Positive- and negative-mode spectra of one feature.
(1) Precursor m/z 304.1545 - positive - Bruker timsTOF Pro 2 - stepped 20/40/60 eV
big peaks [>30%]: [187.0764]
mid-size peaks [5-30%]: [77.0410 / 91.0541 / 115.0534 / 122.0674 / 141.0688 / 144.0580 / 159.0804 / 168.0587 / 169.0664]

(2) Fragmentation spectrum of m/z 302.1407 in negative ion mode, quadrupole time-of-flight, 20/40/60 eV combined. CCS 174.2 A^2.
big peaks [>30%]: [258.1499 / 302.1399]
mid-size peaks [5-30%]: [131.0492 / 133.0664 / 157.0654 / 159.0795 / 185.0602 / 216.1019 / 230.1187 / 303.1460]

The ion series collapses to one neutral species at 303.1472 from 304.1545 as [M+H]+; 303.1480 from 302.1407 as [M-H]-.
formula: C17H21NO4
fragments: from the [M-H]- precursor, 258.1499 C16H20NO2-; 185.0602 C12H9O2-; 159.0795 C11H11O-; 157.0654 C11H9O-; 133.0664 C9H9O-
smiles: c1cccc2c1C1(CCO2)CC1C(=O)N(CC(=O)O)C(C)C
